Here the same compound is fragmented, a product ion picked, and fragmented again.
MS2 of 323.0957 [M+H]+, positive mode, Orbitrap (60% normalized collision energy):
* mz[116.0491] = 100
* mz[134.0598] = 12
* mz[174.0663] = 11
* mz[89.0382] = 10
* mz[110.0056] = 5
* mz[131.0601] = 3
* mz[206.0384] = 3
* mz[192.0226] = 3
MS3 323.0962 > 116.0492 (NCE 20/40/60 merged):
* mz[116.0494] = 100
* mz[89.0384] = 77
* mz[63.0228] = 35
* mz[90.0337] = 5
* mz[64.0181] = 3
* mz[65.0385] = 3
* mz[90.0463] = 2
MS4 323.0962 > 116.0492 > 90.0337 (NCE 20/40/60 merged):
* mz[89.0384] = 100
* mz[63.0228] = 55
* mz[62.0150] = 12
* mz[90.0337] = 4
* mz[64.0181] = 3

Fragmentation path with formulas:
C17H15N4OS+ -(C9H9N3OS)-> C8H6N+ -(C2H2)-> C6H4N+
Formula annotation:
C17H14N4OS
What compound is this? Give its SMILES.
N#Cc1ccccc1Cn1nc(-c2cccs2)n(C2CC2)c1=O
